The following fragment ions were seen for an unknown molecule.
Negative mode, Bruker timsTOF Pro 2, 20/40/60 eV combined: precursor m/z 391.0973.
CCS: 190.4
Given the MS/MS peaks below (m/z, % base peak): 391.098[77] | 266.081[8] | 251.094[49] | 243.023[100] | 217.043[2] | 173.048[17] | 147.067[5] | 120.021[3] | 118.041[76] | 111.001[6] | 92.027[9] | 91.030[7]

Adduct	[M-H]-
Formula	C21H17ClN4O2
Smiles	O=C(NCc1nnc2ccccn12)c1ccccc1OCc1ccc(Cl)cc1
Name	2-[(4-chlorophenyl)methoxy]-N-({[1,2,4]triazolo[4,3-a]pyridin-3-yl}methyl)benzamide
